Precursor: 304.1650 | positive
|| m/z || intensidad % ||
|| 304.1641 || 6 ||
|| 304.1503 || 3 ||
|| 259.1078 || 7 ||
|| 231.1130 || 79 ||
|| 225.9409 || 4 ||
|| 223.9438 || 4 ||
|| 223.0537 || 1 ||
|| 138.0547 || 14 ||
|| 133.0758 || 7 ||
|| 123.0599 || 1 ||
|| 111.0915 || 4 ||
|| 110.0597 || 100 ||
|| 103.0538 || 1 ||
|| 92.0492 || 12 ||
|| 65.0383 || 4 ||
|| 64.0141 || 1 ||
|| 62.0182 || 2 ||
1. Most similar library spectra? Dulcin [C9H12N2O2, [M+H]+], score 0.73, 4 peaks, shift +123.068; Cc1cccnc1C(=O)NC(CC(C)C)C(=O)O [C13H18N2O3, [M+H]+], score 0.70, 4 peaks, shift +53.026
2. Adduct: [M+H]+
3. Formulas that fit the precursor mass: C13H25ClF3NO (+0.2 ppm), C12H25F3NO2P (+0.7 ppm), C16H21N3O3 (-1.9 ppm), C9H21N9OS (-4.1 ppm); 12 CHNOPSFCl formulas within 5 ppm
4. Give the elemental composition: C16H21N3O3
5. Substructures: amide, pyridine, pyrrolidine
6. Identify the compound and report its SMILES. C1(C(=O)N(C)C)CC2OCCC2N1C(=O)c1cccc(C)n1
7. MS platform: Orbitrap ID-X
8. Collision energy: NCE 15/20/60 merged
